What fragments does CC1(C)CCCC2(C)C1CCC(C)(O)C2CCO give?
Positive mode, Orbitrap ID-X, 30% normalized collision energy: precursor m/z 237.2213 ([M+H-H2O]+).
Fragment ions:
55.054=165|67.054=159|69.069=425|81.069=644|83.085=267|85.064=163|93.069=143|95.085=1000|97.101=229|99.080=174|107.085=191|109.101=916|111.116=146|121.101=142|123.116=954|135.117=150|137.132=469|149.132=227|163.148=252|193.195=205
